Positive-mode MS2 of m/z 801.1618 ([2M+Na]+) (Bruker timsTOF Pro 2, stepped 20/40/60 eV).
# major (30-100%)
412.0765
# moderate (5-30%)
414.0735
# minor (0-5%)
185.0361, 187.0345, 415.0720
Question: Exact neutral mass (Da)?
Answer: 389.0868
Question: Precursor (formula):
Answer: C36H38N6NaO6S4+
Question: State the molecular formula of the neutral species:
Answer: C18H19N3O3S2
Question: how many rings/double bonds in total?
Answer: 11
Question: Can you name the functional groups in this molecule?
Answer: sulfone, methoxy, benzene ring, thiophene, pyrimidine
Question: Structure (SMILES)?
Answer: COCc1nc(N2CCS(=O)(=O)CC2)c2c(-c3ccccc3)csc2n1
